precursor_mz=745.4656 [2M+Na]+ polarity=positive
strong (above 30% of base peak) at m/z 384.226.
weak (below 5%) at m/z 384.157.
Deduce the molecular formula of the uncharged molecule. C20H31N3O3. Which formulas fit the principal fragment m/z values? 384.226 C20H31N3NaO3+. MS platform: Bruker timsTOF Pro 2. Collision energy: 40 eV. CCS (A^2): 273.5.
